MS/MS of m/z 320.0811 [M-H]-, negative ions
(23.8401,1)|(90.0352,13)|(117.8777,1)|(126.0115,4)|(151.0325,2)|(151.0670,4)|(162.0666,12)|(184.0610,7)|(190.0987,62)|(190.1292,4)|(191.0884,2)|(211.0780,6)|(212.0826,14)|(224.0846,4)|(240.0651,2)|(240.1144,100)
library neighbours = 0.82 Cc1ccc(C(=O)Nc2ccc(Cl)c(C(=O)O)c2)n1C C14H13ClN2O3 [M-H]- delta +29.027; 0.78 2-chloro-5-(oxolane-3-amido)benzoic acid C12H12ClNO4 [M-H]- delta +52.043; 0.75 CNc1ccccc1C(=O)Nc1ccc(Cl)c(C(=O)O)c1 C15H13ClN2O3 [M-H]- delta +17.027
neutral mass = 321.0880
candidate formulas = C15H16ClN3O3 (+1.1 ppm), C11H20ClF3NO2P (+3.6 ppm), C11H9F2N9O (-4.5 ppm), C11H12ClN9O (+9.5 ppm); 66 CHNOPSFCl formulas within 10 ppm
formula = C15H16ClN3O3
smiles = c1c(NC(=O)c2c(C)nn(CC)c2C)ccc(Cl)c1C(=O)O
instrument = Bruker timsTOF Pro 2
collision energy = 40 eV
ccs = 174.3
